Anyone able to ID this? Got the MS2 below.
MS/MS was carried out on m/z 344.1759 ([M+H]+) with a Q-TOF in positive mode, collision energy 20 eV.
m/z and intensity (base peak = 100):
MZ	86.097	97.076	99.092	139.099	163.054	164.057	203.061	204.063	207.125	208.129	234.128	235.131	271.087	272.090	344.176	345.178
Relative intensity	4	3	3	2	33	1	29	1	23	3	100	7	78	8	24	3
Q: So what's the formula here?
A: C14H25N5O3S
Q: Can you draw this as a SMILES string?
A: CCN(CC)S(=O)(=O)N1CCN(Cc2noc(C3CC3)n2)CC1
